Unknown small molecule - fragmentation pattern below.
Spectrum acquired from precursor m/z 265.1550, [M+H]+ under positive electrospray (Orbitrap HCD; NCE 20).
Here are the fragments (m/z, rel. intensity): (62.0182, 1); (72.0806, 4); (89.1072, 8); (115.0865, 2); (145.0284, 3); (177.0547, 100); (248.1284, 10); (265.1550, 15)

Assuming [M+H]+, what neutral mass results? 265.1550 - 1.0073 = 264.1477 Da.
My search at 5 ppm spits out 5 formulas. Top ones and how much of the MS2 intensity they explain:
C14H20N2O3 +1.3 ppm, 97%
C7H20N8OS -1.3 ppm, 20%
C12H22F2N2S +2.1 ppm, 96%
C11H21FN2O4 -3.1 ppm, 11%
A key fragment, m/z 115.0865, matches C5H11N2O+ derived from C14H20N2O3 and has no counterpart in C12H22F2N2S.
The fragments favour C14H20N2O3 (+1.3 ppm; RDBE 6).
Major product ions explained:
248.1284 C14H18NO3+, loss of ammonia (H3N)
177.0547 C10H9O3+, loss of C4H12N2; feruloyl acylium
89.1072 C4H13N2+, loss of a feruloyl unit (C10H8O3)
72.0806 C4H10N+, loss of C10H11NO3
Cleavage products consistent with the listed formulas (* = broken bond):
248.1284 *CCCCNC(=O)C=Cc1ccc(O)c(OC)c1
177.0547 *C(=O)C=Cc1ccc(O)c(OC)c1
89.1072 *NCCCCN
72.0806 *CCCCN
Spectrum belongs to Feruloylputrescine (C14H20N2O3); structure given as COc1cc(C=CC(=O)NCCCCN)ccc1O.
NPClassifier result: Alkaloids / Ornithine alkaloids
